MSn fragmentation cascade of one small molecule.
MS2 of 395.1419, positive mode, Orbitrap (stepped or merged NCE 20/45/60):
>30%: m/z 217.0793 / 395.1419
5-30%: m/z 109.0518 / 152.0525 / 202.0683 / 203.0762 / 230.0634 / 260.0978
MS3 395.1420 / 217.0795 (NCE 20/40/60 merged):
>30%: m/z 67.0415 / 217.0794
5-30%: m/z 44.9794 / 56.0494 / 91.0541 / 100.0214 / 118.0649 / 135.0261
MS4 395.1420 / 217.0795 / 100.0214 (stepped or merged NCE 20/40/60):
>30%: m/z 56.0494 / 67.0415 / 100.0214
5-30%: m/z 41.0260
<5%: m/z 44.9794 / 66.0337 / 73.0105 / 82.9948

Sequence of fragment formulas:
C22H23N2O3S+, minus C10H10O3 gives C12H13N2S+, minus C8H7N gives C4H6NS+
Adduct: [M+H]+
Elemental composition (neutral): C22H22N2O3S
What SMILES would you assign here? c1ccc(C)c(-c2nc(C)c(CNC(=O)COc3ccc(C(C)=O)cc3)s2)c1
